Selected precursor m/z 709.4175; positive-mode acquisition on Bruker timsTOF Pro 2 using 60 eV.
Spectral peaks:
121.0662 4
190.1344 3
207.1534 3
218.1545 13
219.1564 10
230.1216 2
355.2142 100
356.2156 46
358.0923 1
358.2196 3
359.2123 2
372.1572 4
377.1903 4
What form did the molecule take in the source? [2M+H]+. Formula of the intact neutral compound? C20H26N4O2. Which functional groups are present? amide, methoxy, benzene ring, piperidine. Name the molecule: 2-(2-methoxyphenyl)-5-methyl-1-{5H,6H,7H,8H-[1,2,4]triazolo[4,3-a]pyridine-6-carbonyl}piperidine. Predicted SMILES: O=C(C1CCc2nncn2C1)N1CC(C)CCC1c1ccccc1OC.
